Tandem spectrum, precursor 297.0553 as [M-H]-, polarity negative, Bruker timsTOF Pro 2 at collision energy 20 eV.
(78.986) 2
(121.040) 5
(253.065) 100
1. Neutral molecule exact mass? 298.0623
2. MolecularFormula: C12H14N2O5S
3. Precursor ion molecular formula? C12H13N2O5S-
4. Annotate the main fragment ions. 253.065 C11H13N2O3S-, 121.040 C6H5N2O-
5. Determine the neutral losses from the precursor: CO2 (carbon dioxide) to 253.065
6. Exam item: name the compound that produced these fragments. 6-[(3-methyl-1,1-dioxo-1lambda6-thiolan-3-yl)carbamoyl]pyridine-2-carboxylic acid
7. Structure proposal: CC1(NC(=O)c2cccc(C(=O)O)n2)CCS(=O)(=O)C1
